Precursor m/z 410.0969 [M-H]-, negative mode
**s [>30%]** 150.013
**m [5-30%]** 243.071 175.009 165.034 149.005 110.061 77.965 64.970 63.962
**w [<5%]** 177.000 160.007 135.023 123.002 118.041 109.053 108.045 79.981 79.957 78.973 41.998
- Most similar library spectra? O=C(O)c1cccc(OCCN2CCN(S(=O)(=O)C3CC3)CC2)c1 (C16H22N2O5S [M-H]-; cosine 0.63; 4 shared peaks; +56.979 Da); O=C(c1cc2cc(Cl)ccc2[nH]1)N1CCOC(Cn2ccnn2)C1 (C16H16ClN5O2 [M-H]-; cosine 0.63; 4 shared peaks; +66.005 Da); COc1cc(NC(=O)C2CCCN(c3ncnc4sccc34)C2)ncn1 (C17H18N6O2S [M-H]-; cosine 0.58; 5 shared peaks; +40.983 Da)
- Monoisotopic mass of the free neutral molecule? 411.1035
- Possible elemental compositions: C12H18FN5O10 (+1.0 ppm), C9H18F5N9S2 (-1.2 ppm), C22H19FNO4P (+1.5 ppm), C16H21N5O4S2 (+1.7 ppm), C10H23F2N5O6S2 (-3.9 ppm); 106 CHNOPSFCl formulas within 5 ppm
- Molecular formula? C16H21N5O4S2
- Which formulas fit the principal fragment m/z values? 243.071 C12H11N4S-; 165.034 C4H9N2O3S-; 150.013 C6H4N3S-; 110.061 C6H8NO-; 64.970 HO2S-
- Which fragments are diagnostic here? 41.998 = cyanate
- Any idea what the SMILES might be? O=C(Nc1cccc2nsnc12)C1CCN(S(=O)(=O)N2CCOCC2)CC1
- Identify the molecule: N-(2,1,3-BENZOTHIADIAZOL-4-YL)-1-(MORPHOLINE-4-SULFONYL)PIPERIDINE-4-CARBOXAMIDE
- MS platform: Orbitrap ID-X
- Energy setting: 60% (normalized)
